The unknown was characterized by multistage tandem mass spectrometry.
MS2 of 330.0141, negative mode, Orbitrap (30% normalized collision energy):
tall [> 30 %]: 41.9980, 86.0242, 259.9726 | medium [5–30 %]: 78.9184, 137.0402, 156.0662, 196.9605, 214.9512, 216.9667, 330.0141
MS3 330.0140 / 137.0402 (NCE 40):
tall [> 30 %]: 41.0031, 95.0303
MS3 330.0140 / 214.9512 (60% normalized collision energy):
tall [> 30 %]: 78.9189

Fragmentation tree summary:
C13H14BrFNO3-, minus C5H9NO2 gives C8H5BrFO-
adduct	[M-H]-
formula	C13H15BrFNO3
smiles	C(C)(O)(C(=O)NC1CC(O)C1)c1ccc(F)c(Br)c1
